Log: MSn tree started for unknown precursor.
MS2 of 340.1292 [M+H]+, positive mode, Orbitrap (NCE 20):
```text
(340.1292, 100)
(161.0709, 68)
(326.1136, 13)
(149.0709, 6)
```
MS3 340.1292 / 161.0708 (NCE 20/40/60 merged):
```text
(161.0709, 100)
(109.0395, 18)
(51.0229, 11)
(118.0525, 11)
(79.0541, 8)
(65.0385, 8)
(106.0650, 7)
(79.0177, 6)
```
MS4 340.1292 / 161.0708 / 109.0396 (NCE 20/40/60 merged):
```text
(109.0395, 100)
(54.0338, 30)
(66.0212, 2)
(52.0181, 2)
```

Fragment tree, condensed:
C18H18N3O4+, minus C9H9NO3 gives C9H9N2O+, minus C4H4 gives C5H5N2O+
Q: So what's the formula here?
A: C18H17N3O4
Q: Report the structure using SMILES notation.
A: COC(=O)c1ccc(C(=O)NCc2ccc(-c3ccnn3C)o2)cc1
